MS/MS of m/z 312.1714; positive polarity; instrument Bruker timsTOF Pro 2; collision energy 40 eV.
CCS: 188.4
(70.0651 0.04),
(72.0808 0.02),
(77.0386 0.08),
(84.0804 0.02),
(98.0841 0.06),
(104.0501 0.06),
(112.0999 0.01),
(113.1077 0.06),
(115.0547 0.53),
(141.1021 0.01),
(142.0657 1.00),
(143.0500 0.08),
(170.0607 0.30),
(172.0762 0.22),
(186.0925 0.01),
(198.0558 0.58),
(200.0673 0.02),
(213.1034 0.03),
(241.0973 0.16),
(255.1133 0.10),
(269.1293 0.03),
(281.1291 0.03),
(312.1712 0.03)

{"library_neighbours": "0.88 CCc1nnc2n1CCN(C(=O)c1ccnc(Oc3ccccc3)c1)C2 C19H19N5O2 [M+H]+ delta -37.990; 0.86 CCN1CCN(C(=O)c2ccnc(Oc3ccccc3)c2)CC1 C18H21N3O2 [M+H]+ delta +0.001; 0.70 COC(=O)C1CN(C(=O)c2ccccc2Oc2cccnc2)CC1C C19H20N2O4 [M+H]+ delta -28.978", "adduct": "[M+H]+", "neutral_mass": "311.1634", "formula": "C18H21N3O2", "fragments": "255.1133 C15H15N2O2+, 241.0973 C14H13N2O2+, 198.0558 C12H8NO2+, 172.0762 C11H10NO+, 170.0607 C11H8NO+, 142.0657 C10H8N+, 113.1077 C6H13N2+, 77.0386 C6H5+", "diagnostic_ions": "77.0386 = phenyl", "groups": "amide; tertiary amine; benzene ring; pyridine; piperazine", "smiles": "c1cccc(Oc2cc(C(=O)N3CCN(C)CC3C)ccn2)c1", "name": "2,4-dimethyl-1-(2-phenoxypyridine-4-carbonyl)piperazine"}
